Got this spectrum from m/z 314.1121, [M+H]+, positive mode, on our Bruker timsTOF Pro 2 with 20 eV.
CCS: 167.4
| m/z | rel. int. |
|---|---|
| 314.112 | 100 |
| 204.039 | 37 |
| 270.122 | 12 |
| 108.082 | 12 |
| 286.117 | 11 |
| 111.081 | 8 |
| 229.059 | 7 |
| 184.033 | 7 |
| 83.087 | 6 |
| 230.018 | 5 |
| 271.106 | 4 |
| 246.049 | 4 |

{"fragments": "286.117 C13H15F3N3O+, 270.122 C13H15F3N3+, 246.049 C9H7F3N3O2+, 230.018 C8H3F3N3O2+, 204.039 C7H5F3N3O+, 83.087 C6H11+", "formula": "C14H14F3N3O2", "groups": "pyridine; trifluoromethyl", "smiles": "CC(Cc1nc(-c2ccc(C(F)(F)F)[nH]c2=O)no1)C1CC1"}
